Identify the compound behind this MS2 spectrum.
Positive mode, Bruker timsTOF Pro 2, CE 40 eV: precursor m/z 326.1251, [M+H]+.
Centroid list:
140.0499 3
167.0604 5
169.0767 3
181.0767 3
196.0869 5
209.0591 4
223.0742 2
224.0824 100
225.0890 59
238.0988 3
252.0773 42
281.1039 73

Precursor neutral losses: CH3NO (formamide (or NH3 + CO)) to 281.1039
What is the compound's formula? C16H15N5O3
Inferred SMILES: Cn1c(=O)[nH]c2ncc(-c3cccc(C(=O)NCC(N)=O)c3)cc21
Name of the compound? 2-[(3-{1-methyl-2-oxo-1H,2H,3H-imidazo[4,5-b]pyridin-6-yl}phenyl)formamido]acetamide
